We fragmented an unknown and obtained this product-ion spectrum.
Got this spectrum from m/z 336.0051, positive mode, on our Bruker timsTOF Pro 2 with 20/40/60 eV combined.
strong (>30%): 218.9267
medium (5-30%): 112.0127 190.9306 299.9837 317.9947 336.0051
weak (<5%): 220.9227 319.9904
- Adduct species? [M+H]+
- Elemental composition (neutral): C12H12BrF2NO3
- What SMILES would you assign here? O=C(c1cc(F)cc(Br)c1F)N1CC(O)CC(O)C1
